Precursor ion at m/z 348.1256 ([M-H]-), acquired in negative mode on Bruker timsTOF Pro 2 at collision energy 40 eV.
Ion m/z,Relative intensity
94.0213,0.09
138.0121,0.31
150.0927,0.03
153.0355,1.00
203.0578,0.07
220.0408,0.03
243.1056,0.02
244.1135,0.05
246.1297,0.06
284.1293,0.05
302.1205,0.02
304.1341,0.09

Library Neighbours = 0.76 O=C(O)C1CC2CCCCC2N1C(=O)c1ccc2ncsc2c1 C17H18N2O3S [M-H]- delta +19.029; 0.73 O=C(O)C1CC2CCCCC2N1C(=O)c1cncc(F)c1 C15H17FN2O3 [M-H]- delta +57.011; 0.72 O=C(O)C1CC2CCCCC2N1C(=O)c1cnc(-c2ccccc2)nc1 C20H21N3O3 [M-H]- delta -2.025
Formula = C18H20FNO5
Smiles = C(=O)(O)C1CC2CCCCC2N1C(=O)c1cc(F)cc(C(=O)OC)c1
